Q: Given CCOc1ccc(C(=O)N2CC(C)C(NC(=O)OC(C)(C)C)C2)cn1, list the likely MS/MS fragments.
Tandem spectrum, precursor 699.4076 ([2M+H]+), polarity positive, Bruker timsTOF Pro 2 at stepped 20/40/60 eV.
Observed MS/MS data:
122.023 [98] (C6H4NO2+); 127.089 [32]; 150.056 [265] (C8H8NO2+); 250.156 [164] (C13H20N3O2+); 294.146 [999] (C14H20N3O4+); 350.208 [964] (C18H28N3O4+)
CCS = 266.6
